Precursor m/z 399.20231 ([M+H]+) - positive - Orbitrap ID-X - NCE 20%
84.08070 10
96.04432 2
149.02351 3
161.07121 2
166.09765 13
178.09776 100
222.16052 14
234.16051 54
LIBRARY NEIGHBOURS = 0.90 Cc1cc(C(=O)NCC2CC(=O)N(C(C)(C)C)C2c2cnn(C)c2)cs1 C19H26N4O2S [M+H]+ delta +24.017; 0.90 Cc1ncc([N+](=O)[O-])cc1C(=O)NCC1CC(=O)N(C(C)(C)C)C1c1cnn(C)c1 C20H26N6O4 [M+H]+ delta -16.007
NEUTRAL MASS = 398.1954
CANDIDATE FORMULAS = C11H24F2N10O4 (+0.1 ppm), C21H26N4O4 (-0.9 ppm), C20H34Cl2F2O (-1.1 ppm), C15H35N4O2PS2 (+2.8 ppm), C16H29F3N4O2S (-3.3 ppm); 44 CHNOPSFCl formulas within 5 ppm
FORMULA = C21H26N4O4
SMILES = Cn1cc(C2C(CNC(=O)c3cccc(C(=O)O)c3)CC(=O)N2C(C)(C)C)cn1
